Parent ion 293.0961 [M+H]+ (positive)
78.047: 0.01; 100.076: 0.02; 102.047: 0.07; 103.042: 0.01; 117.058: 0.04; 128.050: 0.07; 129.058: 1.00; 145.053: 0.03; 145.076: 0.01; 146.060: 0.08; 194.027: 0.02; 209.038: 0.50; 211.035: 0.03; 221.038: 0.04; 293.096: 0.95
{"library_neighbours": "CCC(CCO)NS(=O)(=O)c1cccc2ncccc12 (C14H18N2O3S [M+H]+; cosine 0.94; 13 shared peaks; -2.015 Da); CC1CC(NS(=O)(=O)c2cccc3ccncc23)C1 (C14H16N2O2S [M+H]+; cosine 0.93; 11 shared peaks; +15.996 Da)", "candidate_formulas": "C22H12O (0.0 ppm), C14H16N2O3S (+2.3 ppm), C8H16ClF3N4O2 (-8.8 ppm); 46 CHNOPSFCl formulas within 10 ppm", "formula": "C14H16N2O3S", "fragments": "221.038 C10H9N2O2S+; 209.038 C9H9N2O2S+; 129.058 C9H7N+; 128.050 C9H6N+", "smiles": "O=S(=O)(NC1CCOCC1)c1cccc2ncccc12", "instrument": "Bruker timsTOF Pro 2", "collision_energy": "20/40/60 eV combined", "ccs": "169.2"}
